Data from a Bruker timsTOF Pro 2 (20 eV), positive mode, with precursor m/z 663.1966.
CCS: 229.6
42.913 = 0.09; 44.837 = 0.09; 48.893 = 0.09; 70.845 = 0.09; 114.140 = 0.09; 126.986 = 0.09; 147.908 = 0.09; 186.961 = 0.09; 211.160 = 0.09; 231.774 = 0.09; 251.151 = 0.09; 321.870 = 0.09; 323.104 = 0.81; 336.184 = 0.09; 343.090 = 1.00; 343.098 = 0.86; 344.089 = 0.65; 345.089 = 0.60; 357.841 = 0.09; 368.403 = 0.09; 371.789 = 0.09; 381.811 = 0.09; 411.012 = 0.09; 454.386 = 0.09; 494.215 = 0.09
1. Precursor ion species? [2M+Na]+
2. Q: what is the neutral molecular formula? C15H17ClN4O2
3. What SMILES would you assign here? O=C(NCCc1nc(-c2cccc(Cl)c2)no1)N1CCCC1
